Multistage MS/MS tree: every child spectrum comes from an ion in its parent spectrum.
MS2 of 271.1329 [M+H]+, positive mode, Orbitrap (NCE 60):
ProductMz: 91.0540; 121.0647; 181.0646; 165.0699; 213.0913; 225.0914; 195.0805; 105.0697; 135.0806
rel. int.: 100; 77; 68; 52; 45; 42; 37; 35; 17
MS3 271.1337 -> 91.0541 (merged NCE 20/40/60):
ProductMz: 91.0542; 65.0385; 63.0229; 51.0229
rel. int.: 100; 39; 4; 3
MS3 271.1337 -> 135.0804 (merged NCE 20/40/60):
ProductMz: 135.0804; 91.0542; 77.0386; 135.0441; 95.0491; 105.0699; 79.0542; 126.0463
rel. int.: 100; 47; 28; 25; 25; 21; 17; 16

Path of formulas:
C17H19O3+ -(C10H12O3)-> C7H7+
C17H19O3+ -(C8H8O2)-> C9H11O+
{"formula": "C17H18O3", "np_class": "Shikimates and Phenylpropanoids / Stilbenoids / Monomeric stilbenes", "smiles": "COc1ccc(C=Cc2cc(OC)cc(OC)c2)cc1", "reported_from": "Virola elongata, Streptomyces avermitilis"}
